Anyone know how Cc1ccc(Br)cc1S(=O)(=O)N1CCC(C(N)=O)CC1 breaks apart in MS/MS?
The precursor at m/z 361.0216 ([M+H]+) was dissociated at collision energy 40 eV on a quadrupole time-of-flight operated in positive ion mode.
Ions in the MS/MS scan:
ProductMz	Intensity
82.0660	171
89.0386	34
90.0468	65
98.0600	27
168.9657	1000
182.9810	21
184.9786	36
196.9721	69
232.9272	360
261.9536	157
316.0006	50
317.9993	73
Collision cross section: 168.6
